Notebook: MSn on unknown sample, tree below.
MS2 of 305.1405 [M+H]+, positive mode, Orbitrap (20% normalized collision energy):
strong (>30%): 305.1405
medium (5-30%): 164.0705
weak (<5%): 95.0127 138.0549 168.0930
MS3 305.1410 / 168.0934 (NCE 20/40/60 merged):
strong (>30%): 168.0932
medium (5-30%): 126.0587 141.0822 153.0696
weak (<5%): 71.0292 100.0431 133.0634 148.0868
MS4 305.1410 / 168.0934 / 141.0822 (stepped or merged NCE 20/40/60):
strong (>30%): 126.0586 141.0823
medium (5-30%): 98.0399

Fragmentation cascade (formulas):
C15H18FN4O2+, minus C7H7NO2 gives C8H11FN3+, minus CHN gives C7H10FN2+
Formula: C15H17FN4O2
Name: 4-ethyl-5-fluoro-6-[4-(furan-2-carbonyl)piperazin-1-yl]pyrimidine
Smiles: c1nc(CC)c(F)c(N2CCN(C(=O)c3ccco3)CC2)n1
